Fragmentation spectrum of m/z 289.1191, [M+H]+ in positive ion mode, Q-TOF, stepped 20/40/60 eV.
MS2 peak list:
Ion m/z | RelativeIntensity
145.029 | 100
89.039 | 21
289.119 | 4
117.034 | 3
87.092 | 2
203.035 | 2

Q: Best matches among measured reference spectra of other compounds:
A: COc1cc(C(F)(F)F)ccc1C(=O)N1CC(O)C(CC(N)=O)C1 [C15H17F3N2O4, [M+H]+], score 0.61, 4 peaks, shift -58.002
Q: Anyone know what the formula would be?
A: C15H16N2O4
Q: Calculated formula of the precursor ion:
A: C15H17N2O4+
Q: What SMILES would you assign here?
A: O=C(CO)N1CCN(C(=O)c2coc3ccccc23)CC1
